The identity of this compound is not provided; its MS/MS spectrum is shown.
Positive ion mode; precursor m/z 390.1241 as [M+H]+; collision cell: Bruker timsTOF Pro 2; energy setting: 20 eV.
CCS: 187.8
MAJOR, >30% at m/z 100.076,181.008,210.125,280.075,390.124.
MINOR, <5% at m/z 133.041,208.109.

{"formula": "C17H19N5O4S", "name": "3-cyclopropyl-5-[(2R,4S)-4-methoxy-1-{1H-pyrrolo[2,3-b]pyridine-3-sulfonyl}pyrrolidin-2-yl]-1,2,4-oxadiazole", "smiles": "COC1CC(c2nc(C3CC3)no2)N(S(=O)(=O)c2c[nH]c3ncccc23)C1"}
